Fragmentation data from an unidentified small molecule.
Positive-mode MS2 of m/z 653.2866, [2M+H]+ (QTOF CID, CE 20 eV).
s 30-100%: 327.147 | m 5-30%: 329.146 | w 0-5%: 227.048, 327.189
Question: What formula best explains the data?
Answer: C16H23ClN2O3
Question: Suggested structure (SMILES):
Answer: COc1cc(C(=O)N2CCNC(C)C2)cc(Cl)c1OC(C)C
Question: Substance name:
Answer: 1-[3-chloro-5-methoxy-4-(propan-2-yloxy)benzoyl]-3-methylpiperazine
